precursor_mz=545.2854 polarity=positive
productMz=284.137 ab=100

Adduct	[2M+Na]+
Formula	C14H19N3O2
Fragments	284.137 C14H19N3NaO2+
Smiles	Cc1ccc(CN(C)C(=O)c2ccn(C(C)C)n2)o1
Name	N-methyl-N-[(5-methylfuran-2-yl)methyl]-1-(propan-2-yl)-1H-pyrazole-3-carboxamide
Instrument	Bruker timsTOF Pro 2
Collision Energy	20/40/60 eV combined
Ccs	237.4
